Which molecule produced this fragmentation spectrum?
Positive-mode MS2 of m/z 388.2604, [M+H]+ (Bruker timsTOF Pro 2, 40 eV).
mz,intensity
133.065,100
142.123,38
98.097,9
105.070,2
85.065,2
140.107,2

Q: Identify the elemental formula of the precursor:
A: C22H34N3O3+
Q: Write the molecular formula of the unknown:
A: C22H33N3O3
Q: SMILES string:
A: C(C(=O)N1CCN(Cc2ccc3c(c2)CCO3)CC1)N(CC)CC1CCCO1
